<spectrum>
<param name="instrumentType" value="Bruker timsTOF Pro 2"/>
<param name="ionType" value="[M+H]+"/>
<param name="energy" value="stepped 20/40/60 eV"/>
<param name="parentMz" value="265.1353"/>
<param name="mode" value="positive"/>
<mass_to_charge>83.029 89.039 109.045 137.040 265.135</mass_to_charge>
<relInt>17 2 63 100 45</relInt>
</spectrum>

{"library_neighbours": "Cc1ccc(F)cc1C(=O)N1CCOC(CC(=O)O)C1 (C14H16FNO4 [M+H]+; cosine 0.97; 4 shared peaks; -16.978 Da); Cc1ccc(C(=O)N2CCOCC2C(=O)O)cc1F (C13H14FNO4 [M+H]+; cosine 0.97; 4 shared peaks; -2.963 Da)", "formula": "C14H17FN2O2", "precursor_ion": "C14H18FN2O2+", "fragments": "137.040 C8H6FO+; 109.045 C7H6F+", "diagnostic_ions": "109.045 = fluorobenzyl", "smiles": "Cc1cc(C(=O)N2CCOC3CNCC32)ccc1F"}
